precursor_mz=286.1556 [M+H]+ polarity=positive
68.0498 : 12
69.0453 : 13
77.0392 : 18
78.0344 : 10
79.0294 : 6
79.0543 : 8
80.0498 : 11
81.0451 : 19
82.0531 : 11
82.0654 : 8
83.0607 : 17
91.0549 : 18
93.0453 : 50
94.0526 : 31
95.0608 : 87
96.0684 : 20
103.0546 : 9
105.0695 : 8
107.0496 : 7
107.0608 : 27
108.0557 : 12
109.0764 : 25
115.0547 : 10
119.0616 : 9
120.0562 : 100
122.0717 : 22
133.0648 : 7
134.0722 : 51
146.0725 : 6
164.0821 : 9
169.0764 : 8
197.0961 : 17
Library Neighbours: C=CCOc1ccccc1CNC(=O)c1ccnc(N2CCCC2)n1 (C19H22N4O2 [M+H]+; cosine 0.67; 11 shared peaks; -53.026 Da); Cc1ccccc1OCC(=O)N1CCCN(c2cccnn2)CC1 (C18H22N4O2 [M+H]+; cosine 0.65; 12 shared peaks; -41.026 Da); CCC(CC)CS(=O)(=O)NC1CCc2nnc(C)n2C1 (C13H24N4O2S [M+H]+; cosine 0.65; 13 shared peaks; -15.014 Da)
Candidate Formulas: C16H19N3O2 (+2.1 ppm), C8H24ClN7S (-6.7 ppm), C9H24FN5S2 (+9.1 ppm); 21 CHNOPSFCl formulas within 10 ppm
Formula: C16H19N3O2
Smiles: COc1cccc(C2CN(c3nccnc3C)CCO2)c1
Instrument: Bruker timsTOF Pro 2
Collision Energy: 60 eV
Ccs: 169.6
